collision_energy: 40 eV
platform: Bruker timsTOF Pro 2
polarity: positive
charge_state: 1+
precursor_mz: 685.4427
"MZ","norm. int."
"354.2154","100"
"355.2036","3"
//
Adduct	[2M+Na]+
Formula	C19H29N3O2
Fragments	354.2154 C19H29N3NaO2+
